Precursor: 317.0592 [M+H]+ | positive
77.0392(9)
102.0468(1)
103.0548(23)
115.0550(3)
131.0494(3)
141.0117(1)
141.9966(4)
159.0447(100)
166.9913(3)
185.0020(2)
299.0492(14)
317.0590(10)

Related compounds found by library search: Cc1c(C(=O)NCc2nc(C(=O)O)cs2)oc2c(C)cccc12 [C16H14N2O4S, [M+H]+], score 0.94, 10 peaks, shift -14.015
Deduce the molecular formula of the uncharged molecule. C15H12N2O4S
Fragment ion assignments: 299.0492 C15H11N2O3S+; 159.0447 C10H7O2+; 103.0548 C8H7+
Which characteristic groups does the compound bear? carboxylic acid; amide; benzene ring; furan; thiazole
Name: 2-{[(3-methyl-1-benzofuran-2-yl)formamido]methyl}-1,3-thiazole-4-carboxylic acid
2D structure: Cc1c(C(=O)NCc2nc(C(=O)O)cs2)oc2ccccc12
MS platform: Bruker timsTOF Pro 2
Energy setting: 20/40/60 eV combined
CCS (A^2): 234.2
